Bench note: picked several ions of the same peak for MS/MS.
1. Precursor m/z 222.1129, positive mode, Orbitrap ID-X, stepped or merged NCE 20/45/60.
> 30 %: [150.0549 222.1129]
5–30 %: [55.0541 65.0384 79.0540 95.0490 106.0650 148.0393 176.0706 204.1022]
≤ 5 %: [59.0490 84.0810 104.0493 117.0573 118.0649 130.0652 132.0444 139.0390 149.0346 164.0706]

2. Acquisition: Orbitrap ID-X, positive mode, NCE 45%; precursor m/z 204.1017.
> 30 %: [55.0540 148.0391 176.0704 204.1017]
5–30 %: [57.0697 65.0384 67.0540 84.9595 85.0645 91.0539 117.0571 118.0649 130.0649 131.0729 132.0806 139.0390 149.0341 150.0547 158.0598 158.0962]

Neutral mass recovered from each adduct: 221.1056 from 222.1129 as [M+H]+; 221.1050 from 204.1017 as [M+H-H2O]+.
- Assigned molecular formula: C12H15NO3
- Label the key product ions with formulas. from the [M+H-H2O]+ precursor, 176.0704 C10H10NO2+; 148.0391 C8H6NO2+; 130.0649 C9H8N+; 117.0571 C8H7N+; 55.0540 C4H7+
- Identify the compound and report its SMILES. O=C(O)c1ccc(N2CCC(O)CC2)cc1
